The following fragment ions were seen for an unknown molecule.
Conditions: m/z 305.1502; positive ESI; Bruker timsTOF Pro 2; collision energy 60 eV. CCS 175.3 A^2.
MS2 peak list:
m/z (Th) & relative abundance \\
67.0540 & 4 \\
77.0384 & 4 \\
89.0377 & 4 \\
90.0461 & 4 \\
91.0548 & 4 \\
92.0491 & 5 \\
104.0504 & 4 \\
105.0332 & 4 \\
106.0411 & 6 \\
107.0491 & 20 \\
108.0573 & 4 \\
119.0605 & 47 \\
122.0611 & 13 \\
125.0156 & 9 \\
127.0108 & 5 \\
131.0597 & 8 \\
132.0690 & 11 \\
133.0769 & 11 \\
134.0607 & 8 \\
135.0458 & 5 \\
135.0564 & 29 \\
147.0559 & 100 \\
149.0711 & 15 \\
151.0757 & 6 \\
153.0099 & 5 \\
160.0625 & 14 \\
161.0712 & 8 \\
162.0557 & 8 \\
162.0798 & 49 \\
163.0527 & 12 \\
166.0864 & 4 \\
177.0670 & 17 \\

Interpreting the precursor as [M+H]+ gives M = 305.1502 - 1.0073, i.e. 304.1429 Da.
Tolerance 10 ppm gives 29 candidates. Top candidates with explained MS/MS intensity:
C16H20N2O4 +2.0 ppm, 95%
C14H17FN6O -6.1 ppm, 94%
C16H21ClN4 -8.4 ppm, 84%
The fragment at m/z 135.0458 argues against C14H17FN6O, since only C16H20N2O4 gives a fit, namely C8H7O2+.
Fragment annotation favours C16H20N2O4, with a +2.0 ppm error and RDBE of 8.
Diagnostic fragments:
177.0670 C9H9N2O2+, loss of C7H12O2
162.0798 C9H10N2O+, loss of C7H11O3
149.0711 C8H9N2O+, loss of C8H12O3
147.0559 C8H7N2O+, loss of C8H14O3
135.0564 C7H7N2O+, loss of C9H14O3
119.0605 C7H7N2+, loss of C9H14O4
107.0491 C7H7O+, loss of C9H14N2O3; hydroxybenzyl
Taken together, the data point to COc1ccc(Cc2noc(C3CCOCC3)n2)cc1OC (C16H20N2O4).
